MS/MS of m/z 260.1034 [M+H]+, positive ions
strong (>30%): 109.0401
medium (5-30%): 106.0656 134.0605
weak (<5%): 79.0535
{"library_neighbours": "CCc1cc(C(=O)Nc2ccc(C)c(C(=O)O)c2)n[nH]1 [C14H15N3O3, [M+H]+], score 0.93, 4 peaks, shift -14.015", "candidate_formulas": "C6H19ClN5O2P (-1.4 ppm), C13H13N3O3 (+1.7 ppm), C10H14FN3O4 (-2.7 ppm), C10H17ClF3NO (+4.0 ppm), C7H15F2N3O5 (-7.2 ppm); 21 CHNOPSFCl formulas within 10 ppm", "formula": "C13H13N3O3", "smiles": "Cc1cc(C(=O)Nc2ccc(C(=O)O)c(C)c2)n[nH]1", "instrument": "Bruker timsTOF Pro 2", "collision_energy": "40 eV", "ccs": "161.7"}
